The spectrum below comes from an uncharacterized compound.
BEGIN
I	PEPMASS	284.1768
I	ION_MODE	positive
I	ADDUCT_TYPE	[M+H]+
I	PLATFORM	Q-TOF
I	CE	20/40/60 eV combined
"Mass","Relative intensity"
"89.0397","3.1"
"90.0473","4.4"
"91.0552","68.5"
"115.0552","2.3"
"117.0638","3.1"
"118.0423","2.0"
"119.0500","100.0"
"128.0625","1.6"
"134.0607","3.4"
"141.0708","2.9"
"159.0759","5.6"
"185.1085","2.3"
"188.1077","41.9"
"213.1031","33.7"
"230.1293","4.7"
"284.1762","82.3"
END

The [M+H]+ assignment implies a neutral mass of 284.1768 - 1.0073 = 283.1695 Da.
Within 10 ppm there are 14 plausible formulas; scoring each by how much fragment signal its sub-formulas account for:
C14H22FN3O2 -0.3 ppm, 65%
C15H26NO2P -2.1 ppm, 80%
C17H21N3O +3.7 ppm, 97%
C7H19F2N9O +5.2 ppm, 97%
C14H25N3OS -8.2 ppm, 65%
Rather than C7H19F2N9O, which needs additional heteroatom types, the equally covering C17H21N3O is selected (+3.7 ppm, RDBE 9).
Which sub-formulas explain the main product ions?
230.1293 C13H16N3O+, loss of C4H6
213.1031 C13H13N2O+, loss of C4H9N
188.1077 C12H14NO+, loss of C5H8N2
134.0607 C8H8NO+, loss of C9H14N2
119.0500 C8H7O+, loss of C9H15N3
91.0552 C7H7+, loss of C10H15N3O; benzyl/tropylium
90.0473 C7H6+, loss of C10H16N3O
Substructures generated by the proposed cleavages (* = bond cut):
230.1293 *NC(=O)c1cccc(Cn2nc(C)cc2C)c1
213.1031 *C(=O)c1cccc(Cn2nc(C)cc2C)c1
188.1077 *Cc1cccc(C(=O)NCC2CC2)c1
119.0500 *Cc1cccc(C(*)=O)c1
Answer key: N-(cyclopropylmethyl)-3-[(3,5-dimethyl-1H-pyrazol-1-yl)methyl]benzamide (C17H21N3O); SMILES Cc1cc(C)n(Cc2cccc(C(=O)NCC3CC3)c2)n1
